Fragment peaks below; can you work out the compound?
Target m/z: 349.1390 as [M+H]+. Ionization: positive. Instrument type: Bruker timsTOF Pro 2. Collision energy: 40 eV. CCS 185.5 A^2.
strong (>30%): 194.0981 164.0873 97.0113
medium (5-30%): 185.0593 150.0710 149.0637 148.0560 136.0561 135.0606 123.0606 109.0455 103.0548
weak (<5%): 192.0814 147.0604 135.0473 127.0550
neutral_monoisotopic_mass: 348.1308. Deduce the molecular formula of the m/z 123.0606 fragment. C8H8F+. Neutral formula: C18H21FN2O2S. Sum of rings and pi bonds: 9. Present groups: amide, tertiary amine, benzene ring, morpholine, thiophene, aryl fluoride. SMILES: CN(Cc1ccsc1)C(=O)CN1CCOC(c2ccc(F)cc2)C1.
